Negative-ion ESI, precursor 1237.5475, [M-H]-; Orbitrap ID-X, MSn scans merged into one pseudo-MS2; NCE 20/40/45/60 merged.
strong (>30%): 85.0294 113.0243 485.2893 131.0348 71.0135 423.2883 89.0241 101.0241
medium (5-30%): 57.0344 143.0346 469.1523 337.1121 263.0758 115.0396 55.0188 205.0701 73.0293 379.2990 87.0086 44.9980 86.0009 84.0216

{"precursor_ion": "C57H89O29-", "fragments": "131.0348 C5H7O4-; 113.0243 C5H5O3-; 85.0294 C4H5O2-", "diagnostic_ions": "113.0243 = hexuronic-acid or hexose ring fragment", "formula": "C57H90O29", "np_class": "Terpenoids; Triterpenoids; Oleanane triterpenoids", "groups": "carboxylic acid, ester, alcohol, glycoside", "name": "Platyconic acid A", "smiles": "CC1OC(OC2C(OC(=O)C34CCC(C)(C)CC3C3=CCC5C6(C)CC(O)C(OC7OC(CO)C(O)C(O)C7O)C(CO)(C(=O)O)C6CCC5(C)C3(C)CC4O)OCC(O)C2O)C(O)C(O)C1OC1OCC(O)C(OC2OCC(O)(CO)C2O)C1O"}
